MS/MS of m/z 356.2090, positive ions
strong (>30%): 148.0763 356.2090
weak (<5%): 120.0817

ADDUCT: [M+H]+
CANDIDATE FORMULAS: C17H30N3O3P (-2.1 ppm), C19H25N5O2 (+2.5 ppm), C24H25N3 (-8.8 ppm); 32 CHNOPSFCl formulas within 10 ppm
FORMULA: C19H25N5O2
NAME: 3-{3-cyclopropyl-1-[4-(pyridin-2-yl)butanoyl]pyrrolidin-2-yl}-4-methyl-4,5-dihydro-1H-1,2,4-triazol-5-one
SMILES: Cn1c(C2C(C3CC3)CCN2C(=O)CCCc2ccccn2)n[nH]c1=O
INSTRUMENT: Bruker timsTOF Pro 2
COLLISION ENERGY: 20 eV
CCS: 181.1
